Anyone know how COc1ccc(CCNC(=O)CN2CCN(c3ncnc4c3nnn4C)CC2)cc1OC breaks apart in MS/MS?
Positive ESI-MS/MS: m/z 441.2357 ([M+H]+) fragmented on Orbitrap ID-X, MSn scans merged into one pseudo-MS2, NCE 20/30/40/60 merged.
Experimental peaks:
232.131 100 C10H14N7+
134.059 76
441.235 74 C21H29N8O3+
177.088 74 C7H9N6+
203.104 66 C9H11N6+
160.074 35
82.065 21 C5H8N+
149.082 18
56.049 17 C3H6N+
80.037 16 C4H4N2+
107.048 14
159.066 10
80.049 9 C5H6N+
175.098 9
133.051 8
107.060 8 C6H7N2+
132.055 8
106.040 7
122.071 7 C6H8N3+
165.091 6 C10H13O2+
